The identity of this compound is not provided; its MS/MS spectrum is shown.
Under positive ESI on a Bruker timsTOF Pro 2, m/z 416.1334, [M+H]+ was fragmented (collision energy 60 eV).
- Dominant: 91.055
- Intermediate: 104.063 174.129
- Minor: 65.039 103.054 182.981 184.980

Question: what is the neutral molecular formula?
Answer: C21H26BrN3O
Question: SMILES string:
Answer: CC(NC(=O)NC1CCN(Cc2ccccc2)CC1)c1ccccc1Br
Question: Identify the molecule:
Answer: 3-(1-benzylpiperidin-4-yl)-1-[(1R)-1-(2-bromophenyl)ethyl]urea
